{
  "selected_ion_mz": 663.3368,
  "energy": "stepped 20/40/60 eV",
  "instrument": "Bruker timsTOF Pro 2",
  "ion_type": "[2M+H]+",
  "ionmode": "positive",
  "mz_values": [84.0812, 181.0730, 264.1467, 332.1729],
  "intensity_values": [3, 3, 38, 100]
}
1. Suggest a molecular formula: C16H21N5O3
2. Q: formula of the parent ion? C32H43N10O6+
3. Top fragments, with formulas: 332.1729 C16H22N5O3+; 264.1467 C12H18N5O2+
4. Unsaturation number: 9
5. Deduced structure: Cn1c(NC2CCN(C(=O)C3CC3)CC2)c(C#N)c(=O)n(C)c1=O
